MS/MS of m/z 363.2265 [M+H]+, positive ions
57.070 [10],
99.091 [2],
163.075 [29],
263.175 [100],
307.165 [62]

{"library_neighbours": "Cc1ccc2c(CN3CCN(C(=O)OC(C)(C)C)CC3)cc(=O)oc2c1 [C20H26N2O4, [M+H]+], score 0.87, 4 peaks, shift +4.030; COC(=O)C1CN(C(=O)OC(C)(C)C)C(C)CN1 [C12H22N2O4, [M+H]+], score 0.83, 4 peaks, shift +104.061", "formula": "C20H30N2O4", "neutral_losses": "C4H8 (butene) to 307.165; C5H8O2 (a Boc group, as isobutene + CO2) to 263.175", "smiles": "COC(=O)Cc1ccc(CN2CCN(C(=O)OC(C)(C)C)C(C)C2)cc1", "instrument": "Orbitrap ID-X", "collision_energy": "NCE 20%"}
